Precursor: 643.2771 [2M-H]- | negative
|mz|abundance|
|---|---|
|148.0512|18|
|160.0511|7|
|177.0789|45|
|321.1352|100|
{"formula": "C18H18N4O2", "fragments": "321.1352 C18H17N4O2-, 177.0789 C8H9N4O-, 160.0511 C8H6N3O-, 148.0512 C7H6N3O-", "smiles": "N(CCc1nnc(-c2ccco2)[nH]1)C(=O)C1CC1c1ccccc1", "name": "N-{2-[5-(furan-2-yl)-4H-1,2,4-triazol-3-yl]ethyl}-2-phenylcyclopropane-1-carboxamide", "instrument": "Bruker timsTOF Pro 2", "collision_energy": "60 eV", "ccs": "245.4"}
